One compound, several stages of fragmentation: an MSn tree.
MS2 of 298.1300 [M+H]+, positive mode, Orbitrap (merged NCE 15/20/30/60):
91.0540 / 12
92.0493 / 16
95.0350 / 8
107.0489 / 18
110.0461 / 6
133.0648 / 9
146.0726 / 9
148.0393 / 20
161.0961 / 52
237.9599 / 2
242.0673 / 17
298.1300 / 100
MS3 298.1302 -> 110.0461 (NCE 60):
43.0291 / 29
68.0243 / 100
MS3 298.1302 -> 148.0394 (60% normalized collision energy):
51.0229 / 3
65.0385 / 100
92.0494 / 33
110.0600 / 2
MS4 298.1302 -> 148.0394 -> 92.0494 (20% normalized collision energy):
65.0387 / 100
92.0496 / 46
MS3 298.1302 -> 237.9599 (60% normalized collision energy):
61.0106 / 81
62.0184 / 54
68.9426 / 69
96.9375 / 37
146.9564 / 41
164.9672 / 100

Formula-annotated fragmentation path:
C15H16N5O2+ -(C12H12O2)-> C3H4N5+
Question: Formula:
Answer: C15H15N5O2
Question: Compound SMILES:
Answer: CC1(C)CC(c2nc(-c3ncn[nH]3)no2)c2ccccc2O1
